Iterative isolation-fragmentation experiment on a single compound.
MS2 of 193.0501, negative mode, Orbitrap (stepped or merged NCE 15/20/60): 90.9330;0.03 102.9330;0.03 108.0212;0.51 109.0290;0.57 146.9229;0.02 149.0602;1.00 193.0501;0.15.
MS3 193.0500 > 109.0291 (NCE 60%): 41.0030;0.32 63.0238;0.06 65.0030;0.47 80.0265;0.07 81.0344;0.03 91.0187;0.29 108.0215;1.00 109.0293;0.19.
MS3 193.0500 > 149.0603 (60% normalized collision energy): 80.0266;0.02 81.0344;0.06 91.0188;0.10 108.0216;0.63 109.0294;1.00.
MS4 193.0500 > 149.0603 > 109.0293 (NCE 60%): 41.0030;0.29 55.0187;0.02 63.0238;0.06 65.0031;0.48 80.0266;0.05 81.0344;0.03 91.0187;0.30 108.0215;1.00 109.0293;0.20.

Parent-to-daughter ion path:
C10H9O4- -(C4H4O2)-> C6H5O2-
C10H9O4- -(CO2)-> C9H9O2- -(C3H4)-> C6H5O2-
Which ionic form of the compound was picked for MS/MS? [M-H]-. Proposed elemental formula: C10H10O4. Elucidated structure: C1(C)Oc2ccccc2OC1C(=O)O.
